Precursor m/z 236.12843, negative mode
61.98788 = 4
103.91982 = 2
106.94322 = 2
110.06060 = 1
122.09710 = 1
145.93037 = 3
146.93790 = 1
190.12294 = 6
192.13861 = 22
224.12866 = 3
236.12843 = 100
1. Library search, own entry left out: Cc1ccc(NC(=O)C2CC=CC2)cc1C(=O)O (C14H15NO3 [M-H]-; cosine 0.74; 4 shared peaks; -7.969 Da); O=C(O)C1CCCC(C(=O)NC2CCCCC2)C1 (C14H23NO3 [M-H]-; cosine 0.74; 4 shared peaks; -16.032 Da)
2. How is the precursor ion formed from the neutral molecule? [M-H]-
3. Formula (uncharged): C13H19NO3
4. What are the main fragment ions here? 192.13861 C12H18NO-, 190.12294 C12H16NO-
5. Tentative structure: O=C(O)C1(C(=O)N2CC3CCCCC3C2)CC1
6. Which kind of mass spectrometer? Orbitrap ID-X
7. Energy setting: NCE 20%
